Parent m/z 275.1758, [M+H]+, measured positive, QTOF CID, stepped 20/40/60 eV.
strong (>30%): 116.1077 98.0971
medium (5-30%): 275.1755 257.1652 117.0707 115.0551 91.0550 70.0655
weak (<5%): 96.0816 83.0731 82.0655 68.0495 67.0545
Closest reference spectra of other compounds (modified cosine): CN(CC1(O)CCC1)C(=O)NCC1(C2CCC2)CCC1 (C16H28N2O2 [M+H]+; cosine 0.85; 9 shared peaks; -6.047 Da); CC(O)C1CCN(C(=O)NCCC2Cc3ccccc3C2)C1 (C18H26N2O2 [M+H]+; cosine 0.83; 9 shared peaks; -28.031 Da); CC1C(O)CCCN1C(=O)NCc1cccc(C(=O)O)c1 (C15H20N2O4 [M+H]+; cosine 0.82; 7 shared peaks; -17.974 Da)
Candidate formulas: C9H22N8S (-1.1 ppm), C16H22N2O2 (+1.4 ppm), C13H23FN2O3 (-2.7 ppm), C15H27ClO2 (-5.2 ppm), C11H22F4N2O (+6.2 ppm); 8 CHNOPSFCl formulas within 10 ppm
Elemental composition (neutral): C16H22N2O2
What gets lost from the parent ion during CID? H2O (water) to 257.1652
Structure, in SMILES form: CN(CC1(O)CCC1)C(=O)NC1Cc2ccccc2C1
